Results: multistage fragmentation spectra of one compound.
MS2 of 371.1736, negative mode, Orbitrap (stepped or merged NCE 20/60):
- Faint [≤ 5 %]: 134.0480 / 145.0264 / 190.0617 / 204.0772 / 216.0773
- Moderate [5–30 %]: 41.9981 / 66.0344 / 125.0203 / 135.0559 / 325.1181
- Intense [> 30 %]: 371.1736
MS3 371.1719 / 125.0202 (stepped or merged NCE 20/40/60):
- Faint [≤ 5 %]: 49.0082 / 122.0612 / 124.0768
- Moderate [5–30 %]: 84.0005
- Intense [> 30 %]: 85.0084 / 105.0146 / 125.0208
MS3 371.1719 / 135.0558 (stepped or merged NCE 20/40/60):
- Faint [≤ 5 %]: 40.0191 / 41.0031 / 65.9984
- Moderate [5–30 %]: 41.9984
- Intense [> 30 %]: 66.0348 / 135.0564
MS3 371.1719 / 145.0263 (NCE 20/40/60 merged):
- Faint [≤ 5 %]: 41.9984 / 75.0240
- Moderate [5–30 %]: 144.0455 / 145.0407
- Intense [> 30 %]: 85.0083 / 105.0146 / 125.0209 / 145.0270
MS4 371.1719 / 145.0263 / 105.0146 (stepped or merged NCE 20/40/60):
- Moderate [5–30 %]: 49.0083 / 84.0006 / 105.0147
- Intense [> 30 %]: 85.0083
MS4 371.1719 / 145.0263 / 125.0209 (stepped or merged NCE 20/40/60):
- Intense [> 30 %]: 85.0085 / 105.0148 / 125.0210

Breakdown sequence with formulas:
C19H23N4O4-, minus C12H16N2O3 gives C7H7N2O-
Q: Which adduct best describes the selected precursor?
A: [M-H]-
Q: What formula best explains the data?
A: C19H24N4O4
Q: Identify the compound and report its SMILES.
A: O=C(c1cc(=O)[nH]c(C2CC2)n1)N1CC2COCC2(C(=O)N2CCCC2)C1
